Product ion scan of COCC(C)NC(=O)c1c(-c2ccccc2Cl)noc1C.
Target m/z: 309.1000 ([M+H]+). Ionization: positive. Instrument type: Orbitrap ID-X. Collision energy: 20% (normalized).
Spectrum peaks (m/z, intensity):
#mz,norm. int.,Annotation
73.0646,3,C4H9O+
178.0053,89,C9H5ClNO+
219.0319,9,C11H8ClN2O+
220.0160,49,C11H7ClNO2+
277.0738,100,C14H14ClN2O2+
309.0999,20,C15H18ClN2O3+
